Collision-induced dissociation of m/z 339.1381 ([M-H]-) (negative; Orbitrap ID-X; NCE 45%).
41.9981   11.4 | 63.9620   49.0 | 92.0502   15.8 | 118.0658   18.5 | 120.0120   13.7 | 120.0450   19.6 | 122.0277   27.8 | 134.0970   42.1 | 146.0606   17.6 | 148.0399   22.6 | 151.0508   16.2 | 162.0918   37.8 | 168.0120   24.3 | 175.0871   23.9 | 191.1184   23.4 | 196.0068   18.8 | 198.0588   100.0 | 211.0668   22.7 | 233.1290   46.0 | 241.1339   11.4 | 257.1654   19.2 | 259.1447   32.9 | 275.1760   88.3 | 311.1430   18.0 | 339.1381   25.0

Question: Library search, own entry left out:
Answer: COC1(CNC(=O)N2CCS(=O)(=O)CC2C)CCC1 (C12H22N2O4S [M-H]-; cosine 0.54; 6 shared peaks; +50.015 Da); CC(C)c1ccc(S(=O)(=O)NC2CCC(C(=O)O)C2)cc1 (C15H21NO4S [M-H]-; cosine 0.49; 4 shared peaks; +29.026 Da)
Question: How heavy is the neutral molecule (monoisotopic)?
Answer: 340.1457
Question: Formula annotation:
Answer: C16H24N2O4S
Question: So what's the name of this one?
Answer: 4-(3-hydroxy-4-methylpiperidine-1-carbonyl)-N-(propan-2-yl)benzene-1-sulfonamide
Question: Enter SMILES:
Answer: CC(C)NS(=O)(=O)c1ccc(C(=O)N2CCC(C)C(O)C2)cc1
